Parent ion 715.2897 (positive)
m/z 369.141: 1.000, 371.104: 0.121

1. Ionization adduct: [2M+Na]+
2. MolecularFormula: C16H21F3N2O3
3. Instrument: Bruker timsTOF Pro 2
4. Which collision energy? stepped 20/40/60 eV
5. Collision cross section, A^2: 263.5
